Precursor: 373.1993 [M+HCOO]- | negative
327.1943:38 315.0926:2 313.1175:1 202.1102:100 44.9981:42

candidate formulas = C17H24N6O (-0.2 ppm), C13H29FN2O6 (+0.4 ppm), C19H27F3O (-0.9 ppm), C16H28F4O2 (-4.4 ppm); 12 CHNOPSFCl formulas within 5 ppm
formula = C17H24N6O
fragments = 327.1943 C17H23N6O-, 202.1102 C10H12N5-
smiles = c12ccc(NC3CCN(C(=O)NC4CCCC4C)C3)nn1ccn2
instrument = Orbitrap ID-X
collision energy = NCE 20%
